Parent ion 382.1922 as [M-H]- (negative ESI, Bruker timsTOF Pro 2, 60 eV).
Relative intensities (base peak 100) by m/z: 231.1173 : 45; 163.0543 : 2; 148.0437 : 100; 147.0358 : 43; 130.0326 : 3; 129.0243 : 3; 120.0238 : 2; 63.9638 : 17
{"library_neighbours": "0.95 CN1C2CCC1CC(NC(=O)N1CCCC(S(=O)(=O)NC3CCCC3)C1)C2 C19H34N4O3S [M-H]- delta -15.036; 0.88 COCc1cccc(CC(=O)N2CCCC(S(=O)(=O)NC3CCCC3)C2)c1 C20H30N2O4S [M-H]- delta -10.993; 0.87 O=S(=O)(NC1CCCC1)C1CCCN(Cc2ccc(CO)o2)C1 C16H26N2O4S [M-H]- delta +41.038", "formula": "C17H29N5O3S", "fragments": "231.1173 C10H19N2O2S-, 148.0437 C5H10NO2S-, 63.9638 O2S-", "smiles": "CCCn1cc(NC(=O)N2CCCC(S(=O)(=O)NC3CCCC3)C2)cn1"}
